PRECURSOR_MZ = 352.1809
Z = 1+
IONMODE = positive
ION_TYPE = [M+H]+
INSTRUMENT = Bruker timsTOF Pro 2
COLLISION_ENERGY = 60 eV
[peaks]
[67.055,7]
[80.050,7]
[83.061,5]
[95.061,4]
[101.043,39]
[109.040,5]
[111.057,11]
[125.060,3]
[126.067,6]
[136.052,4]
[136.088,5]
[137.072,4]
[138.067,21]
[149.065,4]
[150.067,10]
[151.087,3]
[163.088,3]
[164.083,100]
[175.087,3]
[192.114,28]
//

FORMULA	C16H25N5O2S
SMILES	Cn1ccnc(N2CCCC(NC(=O)NCC3CCCS3)C2)c1=O
